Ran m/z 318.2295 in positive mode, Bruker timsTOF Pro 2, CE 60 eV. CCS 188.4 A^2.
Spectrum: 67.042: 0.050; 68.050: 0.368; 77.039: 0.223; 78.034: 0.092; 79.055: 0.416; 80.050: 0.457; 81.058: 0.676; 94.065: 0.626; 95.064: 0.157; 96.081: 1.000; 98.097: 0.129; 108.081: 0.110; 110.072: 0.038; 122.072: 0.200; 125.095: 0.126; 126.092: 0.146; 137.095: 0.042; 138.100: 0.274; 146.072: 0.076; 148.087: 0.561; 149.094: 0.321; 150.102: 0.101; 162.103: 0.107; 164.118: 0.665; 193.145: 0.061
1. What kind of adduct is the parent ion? [M+H]+
2. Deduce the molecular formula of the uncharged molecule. C17H27N5O
3. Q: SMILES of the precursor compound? CC(C)c1nc2n(n1)CC(NCc1ncc(C(C)(C)C)o1)CC2
4. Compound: N-[(5-tert-butyl-1,3-oxazol-2-yl)methyl]-2-(propan-2-yl)-5H,6H,7H,8H-[1,2,4]triazolo[1,5-a]pyridin-6-amine
